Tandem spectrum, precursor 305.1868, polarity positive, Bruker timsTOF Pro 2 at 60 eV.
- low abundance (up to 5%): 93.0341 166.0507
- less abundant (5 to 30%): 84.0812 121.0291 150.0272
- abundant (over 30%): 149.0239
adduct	[M+H]+
formula	C17H24N2O3
groups	amide, tertiary amine, benzene ring, piperidine
smiles	CC(C)(C)N1CCC(NC(=O)c2cccc3c2OCO3)CC1
